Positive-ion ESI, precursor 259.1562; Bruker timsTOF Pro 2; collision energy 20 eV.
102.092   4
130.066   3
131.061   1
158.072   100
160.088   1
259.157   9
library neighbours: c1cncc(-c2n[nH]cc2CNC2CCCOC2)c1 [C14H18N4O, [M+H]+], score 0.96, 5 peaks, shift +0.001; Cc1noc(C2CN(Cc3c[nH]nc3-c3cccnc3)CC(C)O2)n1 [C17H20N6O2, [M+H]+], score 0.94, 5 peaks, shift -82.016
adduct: [M+H]+
neutral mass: 258.1481
formula: C14H18N4O
smiles: c1cncc(-c2n[nH]cc2CNCC2CCOC2)c1
